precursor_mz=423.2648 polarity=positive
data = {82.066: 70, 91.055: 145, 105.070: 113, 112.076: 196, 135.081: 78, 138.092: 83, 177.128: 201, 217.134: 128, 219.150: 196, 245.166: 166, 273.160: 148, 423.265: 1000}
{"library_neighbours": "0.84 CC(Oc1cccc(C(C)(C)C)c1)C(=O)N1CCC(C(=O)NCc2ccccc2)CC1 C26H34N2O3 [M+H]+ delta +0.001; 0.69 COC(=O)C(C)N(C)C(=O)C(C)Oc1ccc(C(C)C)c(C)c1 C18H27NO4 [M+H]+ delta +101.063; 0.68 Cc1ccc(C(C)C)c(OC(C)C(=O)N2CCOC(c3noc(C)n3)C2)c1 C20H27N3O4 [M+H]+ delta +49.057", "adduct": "[M+H]+", "candidate_formulas": "C26H34N2O3 (+1.4 ppm), C16H32F2N8O3 (+2.3 ppm), C21H35ClN6O (+3.4 ppm), C21H43ClN2S2 (+4.5 ppm), C21H40F2N2S2 (-6.1 ppm); 58 CHNOPSFCl formulas within 10 ppm", "formula": "C26H34N2O3", "precursor_ion": "C26H35N2O3+", "groups": "amide; benzene ring; piperidine", "smiles": "Cc1cc(OC(C)C(=O)N2CCC(C(=O)NCc3ccccc3)CC2)ccc1C(C)C", "instrument": "Bruker timsTOF Pro 2", "collision_energy": "stepped 20/40/60 eV", "ccs": "210.3"}
